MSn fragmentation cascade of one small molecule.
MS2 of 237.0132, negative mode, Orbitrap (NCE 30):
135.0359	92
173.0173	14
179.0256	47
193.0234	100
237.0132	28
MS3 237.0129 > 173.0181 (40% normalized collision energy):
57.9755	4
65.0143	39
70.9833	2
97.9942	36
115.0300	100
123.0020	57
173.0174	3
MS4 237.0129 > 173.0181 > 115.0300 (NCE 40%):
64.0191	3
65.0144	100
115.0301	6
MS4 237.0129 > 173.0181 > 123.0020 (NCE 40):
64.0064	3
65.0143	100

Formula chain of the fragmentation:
C10H6FN2O2S- -(CHFO2)-> C9H5N2S- -(C2H2S)-> C7H3N2-
C10H6FN2O2S- -(CHFO2)-> C9H5N2S- -(C4H2)-> C5H3N2S-
- Which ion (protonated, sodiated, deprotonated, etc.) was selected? [M-H]-
- What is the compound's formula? C10H7FN2O2S
- Any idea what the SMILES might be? O=C(O)c1ccc(Nc2nccs2)cc1F
